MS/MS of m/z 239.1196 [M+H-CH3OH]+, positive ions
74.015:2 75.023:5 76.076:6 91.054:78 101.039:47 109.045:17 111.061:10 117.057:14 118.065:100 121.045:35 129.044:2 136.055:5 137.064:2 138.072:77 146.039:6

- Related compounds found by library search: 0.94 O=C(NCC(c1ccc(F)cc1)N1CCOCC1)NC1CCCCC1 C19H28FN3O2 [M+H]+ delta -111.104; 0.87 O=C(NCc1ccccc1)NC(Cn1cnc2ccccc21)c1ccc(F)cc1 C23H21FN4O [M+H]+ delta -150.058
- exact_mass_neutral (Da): 270.1380
- Molecular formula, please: C13H19FN2O3
- MS2 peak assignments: 138.072 C8H9FN+, 121.045 C8H6F+, 118.065 C8H8N+, 101.039 C8H5+, 91.054 C7H7+
- Predicted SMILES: COC(CNC(=O)NC(C)CO)c1ccc(F)cc1
- Instrument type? Bruker timsTOF Pro 2
- Collision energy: 40 eV
- CCS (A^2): 153.5
